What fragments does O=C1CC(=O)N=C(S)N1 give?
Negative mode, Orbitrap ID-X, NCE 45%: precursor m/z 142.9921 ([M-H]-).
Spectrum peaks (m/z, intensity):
(41.0140, 6) = CHN2-
(57.9750, 21) = CNS-
(65.0138, 2) = C3HN2-
(75.0015, 100)
(142.9912, 8)
